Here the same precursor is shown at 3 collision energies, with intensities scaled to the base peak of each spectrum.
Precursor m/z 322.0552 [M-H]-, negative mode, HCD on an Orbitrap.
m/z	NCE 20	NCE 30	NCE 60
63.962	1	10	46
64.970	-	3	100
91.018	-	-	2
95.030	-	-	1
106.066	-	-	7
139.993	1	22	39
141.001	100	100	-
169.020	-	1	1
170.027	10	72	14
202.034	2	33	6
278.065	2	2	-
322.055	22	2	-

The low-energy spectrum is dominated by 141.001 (C6H5O2S-), the high-energy spectrum by 64.970 (HO2S-).
{"fragments": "202.034 C8H9FNO2S-; 170.027 C7H8NO2S-; 141.001 C6H5O2S-; 139.993 C6H4O2S-; 64.970 HO2S-; 63.962 O2S-", "formula": "C15H14FNO4S", "smiles": "CN(Cc1ccc(F)cc1)S(=O)(=O)c1ccc(C(=O)O)cc1"}
